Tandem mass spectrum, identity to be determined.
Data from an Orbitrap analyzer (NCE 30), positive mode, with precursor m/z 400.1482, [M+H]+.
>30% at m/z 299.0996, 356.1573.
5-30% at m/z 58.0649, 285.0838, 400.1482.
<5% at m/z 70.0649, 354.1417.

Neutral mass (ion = [M+H]+): 400.1482 - 1.0073 = 399.1409 Da.
Taking C21H19F2N3O3 from the 65 candidates at 5 ppm (+3.7 ppm error, RDBE 13).
What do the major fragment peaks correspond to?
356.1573 C20H20F2N3O+, loss of carbon dioxide (CO2)
354.1417 C20H18F2N3O+, loss of formic acid (or H2O + CO) (CH2O2)
299.0996 C17H13F2N2O+, loss of C4H7NO2
285.0838 C16H11F2N2O+, loss of C5H9NO2
58.0649 C3H8N+, loss of C18H12F2N2O3
Structure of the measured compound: Difloxacin, C21H19F2N3O3, OC(=O)c1cn(-c2ccc(F)cc2)c2cc(N3CCN(C)CC3)c(F)cc2c1=O.
